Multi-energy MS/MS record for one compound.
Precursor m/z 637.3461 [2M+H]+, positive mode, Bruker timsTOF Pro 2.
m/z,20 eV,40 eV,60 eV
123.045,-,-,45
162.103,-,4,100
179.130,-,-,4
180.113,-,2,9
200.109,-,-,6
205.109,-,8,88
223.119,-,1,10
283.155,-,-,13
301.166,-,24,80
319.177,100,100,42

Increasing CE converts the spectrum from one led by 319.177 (C16H23N4O3+) to one led by 162.103 (C9H12N3+).
Question: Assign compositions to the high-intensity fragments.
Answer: 319.177 C16H23N4O3+; 301.166 C16H21N4O2+; 283.155 C16H19N4O+; 223.119 C10H15N4O2+; 205.109 C10H13N4O+; 162.103 C9H12N3+; 123.045 C7H7O2+
Question: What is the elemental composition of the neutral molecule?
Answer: C16H22N4O3
Question: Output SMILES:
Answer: Cc1cc(C(=O)NCC2CC(c3nncn3C)CC2O)oc1C
